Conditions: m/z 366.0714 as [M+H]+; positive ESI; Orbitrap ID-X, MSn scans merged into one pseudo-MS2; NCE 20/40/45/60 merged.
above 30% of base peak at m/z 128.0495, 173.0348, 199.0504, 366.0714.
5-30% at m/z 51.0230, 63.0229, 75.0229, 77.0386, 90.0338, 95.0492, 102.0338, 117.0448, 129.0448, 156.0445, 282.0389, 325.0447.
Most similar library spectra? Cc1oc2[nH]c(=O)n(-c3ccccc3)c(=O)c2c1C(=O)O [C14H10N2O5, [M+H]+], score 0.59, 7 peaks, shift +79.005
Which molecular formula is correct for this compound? C19H12FN3O2S
Peaks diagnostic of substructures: 77.0386 = phenyl
Annotated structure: CC1=NN=C(c2cc3c(F)cccc3s2)c2cc3oc(=O)[nH]c3cc2C1
Compound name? Afizagabar
